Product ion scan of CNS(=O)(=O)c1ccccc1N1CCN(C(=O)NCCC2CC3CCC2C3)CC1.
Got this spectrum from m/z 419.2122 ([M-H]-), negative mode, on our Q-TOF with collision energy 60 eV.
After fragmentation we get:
63.9625 [140], 64.9706 [292], 91.9808 [83], 92.9893 [307], 93.9969 [365], 121.0767 [46], 131.0624 [37], 141.0013 [413], 156.0126 [65], 170.0288 [30]
185.0389 [150], 254.0974 [999]
Collision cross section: 196.2
